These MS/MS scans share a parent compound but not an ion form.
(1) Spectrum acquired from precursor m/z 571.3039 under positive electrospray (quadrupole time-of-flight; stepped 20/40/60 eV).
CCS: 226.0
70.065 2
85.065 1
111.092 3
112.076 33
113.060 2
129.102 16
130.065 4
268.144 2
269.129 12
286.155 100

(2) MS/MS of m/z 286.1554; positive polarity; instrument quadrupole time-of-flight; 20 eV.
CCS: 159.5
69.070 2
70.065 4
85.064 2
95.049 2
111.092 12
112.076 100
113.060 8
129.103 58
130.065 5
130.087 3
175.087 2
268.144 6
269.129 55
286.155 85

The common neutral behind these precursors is 285.1483 from 571.3039 as [2M+H]+; 285.1481 from 286.1554 as [M+H]+.
Best-fit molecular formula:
C16H19N3O2
Write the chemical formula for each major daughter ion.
from the [2M+H]+ precursor, 286.155 C16H20N3O2+, 269.129 C16H17N2O2+, 130.065 C9H8N+, 129.102 C6H13N2O+, 112.076 C6H10NO+
Structure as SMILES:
CC1NC(=O)CCC1NC(=O)CCc1ccc(C#N)cc1
